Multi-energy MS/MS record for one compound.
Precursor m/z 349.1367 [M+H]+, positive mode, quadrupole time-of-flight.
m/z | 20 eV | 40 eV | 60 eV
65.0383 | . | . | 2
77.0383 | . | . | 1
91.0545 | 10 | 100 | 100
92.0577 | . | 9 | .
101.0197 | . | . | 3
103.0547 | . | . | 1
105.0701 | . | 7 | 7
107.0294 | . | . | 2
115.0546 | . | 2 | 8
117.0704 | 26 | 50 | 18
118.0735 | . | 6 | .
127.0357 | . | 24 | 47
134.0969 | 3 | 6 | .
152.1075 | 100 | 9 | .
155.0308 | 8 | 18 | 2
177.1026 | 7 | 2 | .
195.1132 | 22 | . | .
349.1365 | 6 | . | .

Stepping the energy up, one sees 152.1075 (C9H14NO+) lose its lead to 91.0545 (C7H7+).
{"fragments": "195.1132 C10H15N2O2+; 155.0308 C8H5F2O+; 152.1075 C9H14NO+; 127.0357 C7H5F2+; 117.0704 C9H9+; 91.0545 C7H7+", "formula": "C18H18F2N2O3", "smiles": "O=C(NC(CO)Cc1ccccc1)NC1COc2cc(F)cc(F)c21"}
